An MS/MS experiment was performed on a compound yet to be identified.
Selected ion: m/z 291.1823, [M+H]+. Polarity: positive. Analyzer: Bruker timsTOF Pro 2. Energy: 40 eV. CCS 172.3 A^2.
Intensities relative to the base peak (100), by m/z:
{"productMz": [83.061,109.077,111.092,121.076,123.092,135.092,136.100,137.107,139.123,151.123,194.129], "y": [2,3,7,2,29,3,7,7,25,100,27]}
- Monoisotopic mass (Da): 290.1743
- Best-matching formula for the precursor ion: C15H23N4O2+
- Main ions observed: 194.129 C10H16N3O+; 151.123 C9H15N2+; 139.123 C8H15N2+; 137.107 C8H13N2+; 123.092 C7H11N2+
- Can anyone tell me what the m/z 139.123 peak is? C8H15N2+
- Which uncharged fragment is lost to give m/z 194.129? C5H7NO
- Assigned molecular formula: C15H22N4O2
- Degrees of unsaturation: 7
- Contained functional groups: urea; furan; pyrazole
- Candidate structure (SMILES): CCc1nn(C)c(CC)c1CNC(=O)NCc1ccco1
